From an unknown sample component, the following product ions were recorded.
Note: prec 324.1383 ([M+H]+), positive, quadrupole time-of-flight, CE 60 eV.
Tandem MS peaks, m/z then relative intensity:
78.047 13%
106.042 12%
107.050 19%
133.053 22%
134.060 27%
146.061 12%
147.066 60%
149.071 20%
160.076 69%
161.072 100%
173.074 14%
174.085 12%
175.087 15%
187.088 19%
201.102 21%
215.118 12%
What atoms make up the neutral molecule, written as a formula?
C15H21N3O3S
Propose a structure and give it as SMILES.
Cc1ccc2oc(N3CCC(CNS(C)(=O)=O)CC3)nc2c1
